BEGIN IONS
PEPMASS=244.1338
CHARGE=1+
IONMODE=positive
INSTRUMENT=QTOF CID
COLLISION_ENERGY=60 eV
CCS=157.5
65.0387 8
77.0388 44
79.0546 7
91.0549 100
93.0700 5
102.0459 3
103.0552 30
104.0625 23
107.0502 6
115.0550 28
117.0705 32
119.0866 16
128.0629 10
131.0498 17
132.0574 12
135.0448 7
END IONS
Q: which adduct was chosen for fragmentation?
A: [M+H-NH3]+
Q: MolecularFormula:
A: C15H20N2O2
Q: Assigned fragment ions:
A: 117.0705 C9H9+, 115.0550 C9H7+, 103.0552 C8H7+, 91.0549 C7H7+, 77.0388 C6H5+
Q: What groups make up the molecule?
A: amide; primary amine; benzene ring
Q: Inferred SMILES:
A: Cc1cccc2c1CC(NC(=O)C1CC(N)C1)CO2
Q: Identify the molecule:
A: (1r,3r)-3-amino-N-(5-methyl-3,4-dihydro-2H-1-benzopyran-3-yl)cyclobutane-1-carboxamide
